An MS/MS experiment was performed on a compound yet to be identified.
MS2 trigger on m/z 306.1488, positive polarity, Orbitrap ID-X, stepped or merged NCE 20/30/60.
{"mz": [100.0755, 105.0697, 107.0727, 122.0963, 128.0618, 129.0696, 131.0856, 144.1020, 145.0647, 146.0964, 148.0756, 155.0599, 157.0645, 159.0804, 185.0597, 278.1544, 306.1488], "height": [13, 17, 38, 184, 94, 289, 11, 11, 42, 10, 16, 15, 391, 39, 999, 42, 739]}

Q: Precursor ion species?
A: [M+H]+
Q: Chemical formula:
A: C20H19NO2
Q: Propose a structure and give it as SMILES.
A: Cc1ccc(C)c(NC(=O)C2=Cc3ccc(C)cc3OC=C2)c1
Q: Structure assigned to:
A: N-(2,5-dimethylphenyl)-8-methyl-1-benzoxepine-4-carboxamide
